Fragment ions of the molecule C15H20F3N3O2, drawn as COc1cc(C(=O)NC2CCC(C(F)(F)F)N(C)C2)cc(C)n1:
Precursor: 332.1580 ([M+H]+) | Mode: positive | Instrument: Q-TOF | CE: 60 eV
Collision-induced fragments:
82.066 (I=29); 96.081 (I=28); 97.089 (I=22); 112.037 (I=14); 123.067 (I=9); 138.053 (I=40); 152.069 (I=28); 166.084 (I=100)
